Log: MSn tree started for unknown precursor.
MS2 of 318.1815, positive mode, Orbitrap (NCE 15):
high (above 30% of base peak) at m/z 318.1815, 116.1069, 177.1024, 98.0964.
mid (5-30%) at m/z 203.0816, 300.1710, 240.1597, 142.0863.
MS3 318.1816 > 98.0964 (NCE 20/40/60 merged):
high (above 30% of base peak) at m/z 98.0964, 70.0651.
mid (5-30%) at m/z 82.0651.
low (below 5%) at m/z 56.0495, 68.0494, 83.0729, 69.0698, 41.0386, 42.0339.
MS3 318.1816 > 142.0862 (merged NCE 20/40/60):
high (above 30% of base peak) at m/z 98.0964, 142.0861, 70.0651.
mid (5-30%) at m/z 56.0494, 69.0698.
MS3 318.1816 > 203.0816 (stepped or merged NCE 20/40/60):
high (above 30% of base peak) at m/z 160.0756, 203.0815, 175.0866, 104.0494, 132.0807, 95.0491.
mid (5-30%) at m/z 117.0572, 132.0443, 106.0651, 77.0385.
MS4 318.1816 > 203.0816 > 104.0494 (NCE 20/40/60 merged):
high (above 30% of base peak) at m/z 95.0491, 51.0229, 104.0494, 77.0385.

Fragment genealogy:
C17H24N3O3+ -(C11H12N2O3)-> C6H12N+
C17H24N3O3+ -(C10H12N2O)-> C7H12NO2+
C17H24N3O3+ -(C6H13NO)-> C11H11N2O2+ -(C4H5NO2)-> C7H6N+
Precursor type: [M+H]+. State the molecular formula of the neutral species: C17H23N3O3. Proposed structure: CC1(O)CCCN(C(=O)NC2CCN(c3ccccc3)C2=O)C1.
